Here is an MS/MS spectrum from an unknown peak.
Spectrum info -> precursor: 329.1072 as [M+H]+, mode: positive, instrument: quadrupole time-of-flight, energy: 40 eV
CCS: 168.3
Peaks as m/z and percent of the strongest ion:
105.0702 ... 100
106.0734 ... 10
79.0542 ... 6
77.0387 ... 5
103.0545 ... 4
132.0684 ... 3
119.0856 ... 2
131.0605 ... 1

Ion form [M+H]+; neutral M computed as 329.1072 - 1.0073 = 328.0999.
Taking C16H16N4O2S from the 72 candidates at 10 ppm (+1.6 ppm error, RDBE 11).
Fragment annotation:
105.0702 C8H9+, loss of C8H8N4O2S
103.0545 C8H7+, loss of C8H10N4O2S
79.0542 C6H7+, loss of C10H10N4O2S
77.0387 C6H5+, loss of C10H12N4O2S; phenyl
Bond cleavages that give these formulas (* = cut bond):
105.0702 *Cc1ccc(C)cc1
103.0545 *Cc1ccc(C)cc1
79.0542 *c1ccccc1
77.0387 *c1ccccc1
The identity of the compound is Cc1ccc(CS(=O)(=O)Cc2nnnn2-c2ccccc2)cc1, formula C16H16N4O2S.
